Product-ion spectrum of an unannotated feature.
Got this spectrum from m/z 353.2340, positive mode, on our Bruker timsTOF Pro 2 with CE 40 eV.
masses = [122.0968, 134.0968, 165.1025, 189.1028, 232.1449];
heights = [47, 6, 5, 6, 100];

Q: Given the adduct [M+H]+, what is the neutral mass? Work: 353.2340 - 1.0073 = 352.2267 Da.
Accurate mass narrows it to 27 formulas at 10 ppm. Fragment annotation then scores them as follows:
C21H28N4O +1.2 ppm, 100%
C18H29FN4O2 -2.1 ppm, 100%
C18H32N4OS -8.4 ppm, 100%
Equal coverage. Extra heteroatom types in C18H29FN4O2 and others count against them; C21H28N4O stands (+1.2 ppm, RDBE 10).
MS2 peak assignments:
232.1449 C13H18N3O+, loss of C8H11N
189.1028 C11H13N2O+, loss of C10H16N2
165.1025 C9H13N2O+, loss of C12H16N2
134.0968 C9H12N+, loss of C12H17N3O
122.0968 C8H12N+, loss of C13H17N3O
So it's Cc1cnc(CCN2CC3CCCC3(c3nnc(C4CC4)o3)C2)c(C)c1, which fits C21H28N4O.
